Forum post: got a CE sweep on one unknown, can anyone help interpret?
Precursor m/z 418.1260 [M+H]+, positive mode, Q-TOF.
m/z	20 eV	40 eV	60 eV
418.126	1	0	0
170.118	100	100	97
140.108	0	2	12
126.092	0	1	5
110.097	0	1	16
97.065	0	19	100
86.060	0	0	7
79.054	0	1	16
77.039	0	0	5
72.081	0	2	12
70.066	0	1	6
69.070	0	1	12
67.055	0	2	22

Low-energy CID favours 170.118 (C9H16NO2+), whereas high-energy CID favours 97.065 (C6H9O+).
Q: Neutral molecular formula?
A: C17H19ClF3N5O2
Q: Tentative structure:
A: FC(F)(F)c1cc(Cl)ccc1-n1nnnc1CN1CCOC2(CCOCC2)C1
